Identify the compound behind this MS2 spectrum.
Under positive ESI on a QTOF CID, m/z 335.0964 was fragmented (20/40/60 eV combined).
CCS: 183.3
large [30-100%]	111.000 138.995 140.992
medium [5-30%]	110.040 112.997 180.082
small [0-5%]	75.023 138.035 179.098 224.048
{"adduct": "[M+H]+", "formula": "C17H16ClFN2O2", "smiles": "O=C(CCCNC(=O)c1ccc(Cl)cc1)Nc1ccc(F)cc1"}
